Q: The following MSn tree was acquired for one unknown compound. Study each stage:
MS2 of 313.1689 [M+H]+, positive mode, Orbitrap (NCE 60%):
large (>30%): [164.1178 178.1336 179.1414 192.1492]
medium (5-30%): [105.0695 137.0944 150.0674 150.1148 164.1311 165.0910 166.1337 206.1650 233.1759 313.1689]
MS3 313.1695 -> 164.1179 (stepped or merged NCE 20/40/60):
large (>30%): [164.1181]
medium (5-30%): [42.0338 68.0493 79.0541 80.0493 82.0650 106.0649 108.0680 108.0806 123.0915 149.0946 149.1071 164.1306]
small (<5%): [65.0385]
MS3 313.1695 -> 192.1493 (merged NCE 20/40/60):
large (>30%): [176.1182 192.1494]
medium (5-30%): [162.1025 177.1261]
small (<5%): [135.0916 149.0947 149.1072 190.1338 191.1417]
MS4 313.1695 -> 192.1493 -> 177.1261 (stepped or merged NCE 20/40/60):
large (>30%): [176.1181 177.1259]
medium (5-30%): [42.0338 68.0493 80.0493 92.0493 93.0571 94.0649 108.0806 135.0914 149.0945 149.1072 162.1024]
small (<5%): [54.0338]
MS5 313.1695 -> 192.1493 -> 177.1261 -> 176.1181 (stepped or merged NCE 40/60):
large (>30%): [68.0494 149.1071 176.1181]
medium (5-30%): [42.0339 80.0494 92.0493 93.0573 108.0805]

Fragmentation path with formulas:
C14H25N4O2S+ -(C5H11NO2S)-> C9H14N3+
C14H25N4O2S+ -(C3H7NO2S)-> C11H18N3+ -(CH3)-> C10H15N3+ -(H)-> C10H14N3+
1. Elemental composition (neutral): C14H24N4O2S
2. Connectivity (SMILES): Cc1nc(N2CCN(S(C)(=O)=O)CC2)cc(C(C)(C)C)n1
3. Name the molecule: 4-tert-butyl-6-(4-methanesulfonylpiperazin-1-yl)-2-methylpyrimidine
